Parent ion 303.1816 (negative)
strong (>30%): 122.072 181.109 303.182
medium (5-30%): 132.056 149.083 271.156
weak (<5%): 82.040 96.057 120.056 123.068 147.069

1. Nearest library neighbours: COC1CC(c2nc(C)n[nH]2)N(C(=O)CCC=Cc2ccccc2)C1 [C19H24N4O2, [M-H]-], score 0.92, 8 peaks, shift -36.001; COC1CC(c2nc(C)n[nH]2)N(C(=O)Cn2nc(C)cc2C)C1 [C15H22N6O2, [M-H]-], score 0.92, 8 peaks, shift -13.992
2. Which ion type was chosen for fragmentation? [M-H]-
3. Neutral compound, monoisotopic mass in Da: 304.1899
4. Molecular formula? C16H24N4O2
5. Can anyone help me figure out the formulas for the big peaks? 271.156 C15H19N4O-; 181.109 C8H13N4O-; 149.083 C7H9N4-; 132.056 C7H6N3-; 122.072 C6H8N3-
6. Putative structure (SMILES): C1CCCC1=C(C)C(=O)N1CC(OC)CC1c1nc(C)n[nH]1
7. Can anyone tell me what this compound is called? 2-cyclopentylidene-1-[(2S,4R)-4-methoxy-2-(3-methyl-1H-1,2,4-triazol-5-yl)pyrrolidin-1-yl]propan-1-one
8. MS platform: Bruker timsTOF Pro 2
9. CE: stepped 20/40/60 eV
10. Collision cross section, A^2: 183.6
